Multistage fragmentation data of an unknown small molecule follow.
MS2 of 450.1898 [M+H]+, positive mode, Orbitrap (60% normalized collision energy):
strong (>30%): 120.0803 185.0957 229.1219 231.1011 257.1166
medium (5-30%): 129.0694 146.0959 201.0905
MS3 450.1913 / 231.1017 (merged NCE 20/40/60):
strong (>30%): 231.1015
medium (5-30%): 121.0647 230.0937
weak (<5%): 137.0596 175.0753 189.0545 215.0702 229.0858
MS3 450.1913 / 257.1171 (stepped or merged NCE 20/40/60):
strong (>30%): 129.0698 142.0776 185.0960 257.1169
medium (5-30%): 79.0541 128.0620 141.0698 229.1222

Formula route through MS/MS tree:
C26H28NO6+, minus C12H13NO3 gives C14H15O3+
C26H28NO6+, minus C10H11NO3 gives C16H17O3+
FORMULA	C26H27NO6
SMILES	Cc1c(OC(C)C(=O)NC(Cc2ccccc2)C(=O)O)ccc2c3c(c(=O)oc12)CCCC3
